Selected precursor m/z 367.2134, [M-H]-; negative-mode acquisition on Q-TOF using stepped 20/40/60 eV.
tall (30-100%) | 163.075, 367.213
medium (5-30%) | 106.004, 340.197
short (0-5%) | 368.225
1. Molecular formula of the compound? C21H28N4O2
2. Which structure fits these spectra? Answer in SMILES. Cc1ccc(C(CNc2oc(C(C)(C)C)nc2C#N)N2CCOCC2)cc1
